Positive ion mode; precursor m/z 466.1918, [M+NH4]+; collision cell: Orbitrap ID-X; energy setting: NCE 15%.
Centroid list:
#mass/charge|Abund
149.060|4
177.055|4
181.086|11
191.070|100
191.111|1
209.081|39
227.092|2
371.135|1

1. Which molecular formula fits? C19H28O12
2. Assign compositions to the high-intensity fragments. 209.081 C11H13O4+; 191.070 C11H11O3+; 181.086 C10H13O3+; 177.055 C10H9O3+; 149.060 C9H9O2+
3. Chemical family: Lipids and lipid-like molecules > Prenol lipids > Terpene glycosides
4. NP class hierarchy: Terpenoids; Monoterpenoids
5. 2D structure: COC(=O)C1=COC(OC2OC(CO)C(O)C(O)C2O)C2C1C(O)CC2(C)OC(C)=O
6. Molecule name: 8-O-Acetyl shanzhiside methyl ester
